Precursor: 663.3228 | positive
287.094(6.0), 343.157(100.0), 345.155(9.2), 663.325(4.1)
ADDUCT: [2M+Na]+
NEUTRAL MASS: 320.1671
FORMULA: C16H24N4OS
RDBE: 7
SMILES: c1sc(CNC(=O)c2cc(C(C)C)n(C(C)(C)C)n2)nc1C
NAME: 1-tert-butyl-N-[(4-methyl-1,3-thiazol-2-yl)methyl]-5-(propan-2-yl)-1H-pyrazole-3-carboxamide
INSTRUMENT: Bruker timsTOF Pro 2
COLLISION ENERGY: stepped 20/40/60 eV
CCS: 271.9
